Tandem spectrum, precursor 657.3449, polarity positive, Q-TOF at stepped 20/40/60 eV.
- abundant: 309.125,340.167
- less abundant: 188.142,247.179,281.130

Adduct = [2M+Na]+
Neutral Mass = 317.1773
Formula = C14H27N3O3S
Precursor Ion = C28H54N6NaO6S2+
Rdbe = 3
Smiles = S(=O)(=O)(NC)NCC(=O)N1CCCC1CC1CCCCC1
Name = ({2-[2-(cyclohexylmethyl)pyrrolidin-1-yl]-2-oxoethyl}sulfamoyl)(methyl)amine
